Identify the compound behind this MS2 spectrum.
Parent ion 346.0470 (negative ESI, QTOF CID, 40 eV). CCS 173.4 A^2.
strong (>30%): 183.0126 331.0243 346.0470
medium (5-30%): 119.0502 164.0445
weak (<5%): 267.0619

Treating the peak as [M-H]- leaves a neutral of 346.0470 + 1.0073 = 347.0543 Da.
Mass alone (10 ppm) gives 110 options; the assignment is C13H12F3N3O3S, error -2.5 ppm, RDBE 8.
Fragment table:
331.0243 C12H8F3N3O3S-, loss of a methyl radical (CH3)
183.0126 C8H7O3S-, loss of C5H4F3N3
164.0445 C5H5F3N3-, loss of C8H6O3S
119.0502 C8H7O-, loss of C5H4F3N3O2S
Suggested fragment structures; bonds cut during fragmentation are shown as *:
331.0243 *n1cc(NS(=O)(=O)c2ccc3c(c2)CCO3)c(C(F)(F)F)n1
183.0126 *S(=O)(=O)c1ccc2c(c1)CCO2
164.0445 *Nc1cn(C)nc1C(F)(F)F
119.0502 *c1ccc2c(c1)CCO2
With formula C13H12F3N3O3S, the structure that explains the spectrum is Cn1cc(NS(=O)(=O)c2ccc3c(c2)CCO3)c(C(F)(F)F)n1.
